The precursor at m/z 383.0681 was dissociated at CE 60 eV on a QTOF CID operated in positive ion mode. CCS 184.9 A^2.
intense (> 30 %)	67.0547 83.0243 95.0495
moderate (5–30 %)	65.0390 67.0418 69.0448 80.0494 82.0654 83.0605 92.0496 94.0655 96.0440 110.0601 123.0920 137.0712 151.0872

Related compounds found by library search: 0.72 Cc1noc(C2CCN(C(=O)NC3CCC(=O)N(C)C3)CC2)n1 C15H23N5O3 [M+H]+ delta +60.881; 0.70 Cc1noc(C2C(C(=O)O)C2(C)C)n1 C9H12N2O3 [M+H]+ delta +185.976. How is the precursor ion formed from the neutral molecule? [M+H]+. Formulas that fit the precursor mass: C10H22O11S2 (+1.2 ppm), C16H16Cl2N4O3 (+2.3 ppm), C13H20Cl2N4O3S (-6.5 ppm); 201 CHNOPSFCl formulas within 10 ppm. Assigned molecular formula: C16H16Cl2N4O3. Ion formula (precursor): C16H17Cl2N4O3+. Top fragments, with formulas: 151.0872 C8H11N2O+; 137.0712 C7H9N2O+; 110.0601 C6H8NO+; 95.0495 C6H7O+; 92.0496 C6H6N+; 83.0243 C3H3N2O+; 82.0654 C5H8N+; 67.0547 C5H7+. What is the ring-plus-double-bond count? 10. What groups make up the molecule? amide, benzene ring, piperidine, aryl chloride. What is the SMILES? Cc1noc(C2CCCN(C(=O)C(=O)Nc3cccc(Cl)c3Cl)C2)n1.
